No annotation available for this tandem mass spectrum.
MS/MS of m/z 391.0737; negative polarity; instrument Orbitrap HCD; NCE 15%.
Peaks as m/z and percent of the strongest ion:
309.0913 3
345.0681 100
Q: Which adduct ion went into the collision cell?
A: [M+HCOO]-
Q: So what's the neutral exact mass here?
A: 346.0754
Q: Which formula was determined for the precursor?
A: C15H20ClN2O6S-
Q: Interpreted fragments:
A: 345.0681 C14H18ClN2O4S-; 309.0913 C14H17N2O4S-
Q: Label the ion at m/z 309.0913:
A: C14H17N2O4S-
Q: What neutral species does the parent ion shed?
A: CH2O2 (formic acid from the adduct) to 345.0681
Q: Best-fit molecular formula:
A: C14H19ClN2O4S
Q: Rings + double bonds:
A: 6
Q: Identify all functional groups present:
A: amide, sulfonamide, furan, aryl chloride
Q: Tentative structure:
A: S(N)(=O)(=O)c1cc(C(=O)NC(C)C2CC3CCC2C3)oc1Cl
